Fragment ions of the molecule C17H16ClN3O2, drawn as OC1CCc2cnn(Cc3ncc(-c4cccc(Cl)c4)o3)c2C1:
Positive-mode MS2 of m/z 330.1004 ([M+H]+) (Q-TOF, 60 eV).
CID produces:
n	m/z (Th)	RA (%)	ion
1	75.0233	4	C6H3+
2	101.0389	25
3	102.0467	46
4	110.9998	13	C6H4Cl+
5	129.0448	2
6	137.0154	100
7	138.9958	25
Collision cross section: 183.5
